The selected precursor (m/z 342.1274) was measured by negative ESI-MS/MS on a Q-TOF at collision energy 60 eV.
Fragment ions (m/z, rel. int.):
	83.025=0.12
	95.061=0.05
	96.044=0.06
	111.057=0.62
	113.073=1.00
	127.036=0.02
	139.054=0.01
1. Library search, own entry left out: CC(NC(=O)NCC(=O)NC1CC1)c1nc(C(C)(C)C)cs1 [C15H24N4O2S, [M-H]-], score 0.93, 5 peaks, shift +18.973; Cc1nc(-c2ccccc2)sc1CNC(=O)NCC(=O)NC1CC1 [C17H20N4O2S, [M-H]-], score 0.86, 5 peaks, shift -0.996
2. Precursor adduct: [M+HCOO]-
3. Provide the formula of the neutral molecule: C14H17F2N3O2
4. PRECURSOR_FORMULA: C15H18F2N3O4-
5. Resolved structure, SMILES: O=C(CNC(=O)NCCc1cccc(F)c1F)NC1CC1
